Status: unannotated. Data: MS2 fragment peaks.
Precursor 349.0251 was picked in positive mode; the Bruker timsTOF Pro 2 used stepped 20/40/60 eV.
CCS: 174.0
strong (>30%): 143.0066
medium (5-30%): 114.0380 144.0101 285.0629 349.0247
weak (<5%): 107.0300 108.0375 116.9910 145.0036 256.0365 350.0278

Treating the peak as [M+H]+ leaves a neutral of 349.0251 - 1.0073 = 348.0178 Da.
Formula: C13H14ClFN2O2S2, +2.6 ppm, RDBE 7 (one of 140 candidates at 10 ppm).
Identify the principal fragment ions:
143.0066 C7H5ClF+, loss of C6H10N2O2S2
107.0300 C7H4F+, loss of C6H11ClN2O2S2
Fragment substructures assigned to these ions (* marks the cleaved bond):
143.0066 *Cc1cc(Cl)ccc1F
107.0300 *Cc1cc(*)ccc1F
All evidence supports C13H14ClFN2O2S2 with the connectivity Cc1cnc(CCNS(=O)(=O)Cc2cc(Cl)ccc2F)s1.
